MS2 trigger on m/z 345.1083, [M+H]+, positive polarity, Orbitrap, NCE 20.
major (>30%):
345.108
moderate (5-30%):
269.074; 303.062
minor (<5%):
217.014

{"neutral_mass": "344.1017", "precursor_ion": "C18H21N2OS2+", "fragments": "303.062 C15H15N2OS2+, 269.074 C15H13N2OS+", "neutral_losses": "C3H6 (propene) to 303.062", "formula": "C18H20N2OS2", "rdbe": "10", "groups": "thioether, benzene ring, thiophene, pyrimidine", "smiles": "CCCSc1nc2sc(C)c(C)c2c(=O)n1-c1cccc(C)c1"}
